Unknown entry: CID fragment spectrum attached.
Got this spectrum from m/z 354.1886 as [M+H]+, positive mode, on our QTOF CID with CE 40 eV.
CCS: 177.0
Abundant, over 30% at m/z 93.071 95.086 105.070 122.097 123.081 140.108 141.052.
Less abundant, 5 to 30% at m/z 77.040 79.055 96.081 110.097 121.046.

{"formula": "C19H25F2NO3", "smiles": "CCOC1CC(NC(=O)CCc2cc(F)ccc2F)C12CCOCC2"}
